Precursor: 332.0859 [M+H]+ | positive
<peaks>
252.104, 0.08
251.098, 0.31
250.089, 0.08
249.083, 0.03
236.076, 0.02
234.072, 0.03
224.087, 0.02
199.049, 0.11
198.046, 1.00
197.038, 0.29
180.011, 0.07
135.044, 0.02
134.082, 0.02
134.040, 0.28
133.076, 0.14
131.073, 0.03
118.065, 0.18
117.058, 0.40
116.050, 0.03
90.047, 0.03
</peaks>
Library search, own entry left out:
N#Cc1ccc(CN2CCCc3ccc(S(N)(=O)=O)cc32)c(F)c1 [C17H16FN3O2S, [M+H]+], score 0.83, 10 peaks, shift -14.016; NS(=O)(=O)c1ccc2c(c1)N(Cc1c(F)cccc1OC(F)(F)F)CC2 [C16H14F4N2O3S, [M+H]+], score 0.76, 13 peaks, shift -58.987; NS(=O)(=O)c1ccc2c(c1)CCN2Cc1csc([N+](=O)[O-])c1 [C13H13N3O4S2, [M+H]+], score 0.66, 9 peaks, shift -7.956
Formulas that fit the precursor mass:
C16H14FN3O2S (-1.4 ppm), C10H17Cl2F2N5O (+2.4 ppm), C12H23Cl2NO3S (+3.2 ppm), C14H19FNO3PS (-6.4 ppm), C8H19ClN5O5P (-7.9 ppm); 75 CHNOPSFCl formulas within 10 ppm
Top-ranked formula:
C16H14FN3O2S
What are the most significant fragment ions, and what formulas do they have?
251.098 C16H12FN2+, 249.083 C16H10FN2+, 234.072 C16H9FN+, 180.011 C8H6NO2S+, 134.040 C8H5FN+, 117.058 C8H7N+
Proposed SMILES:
N#Cc1cc(F)ccc1CN1CCc2ccc(S(N)(=O)=O)cc21
Which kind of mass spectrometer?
Bruker timsTOF Pro 2
Energy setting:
40 eV
Collision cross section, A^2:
172.8
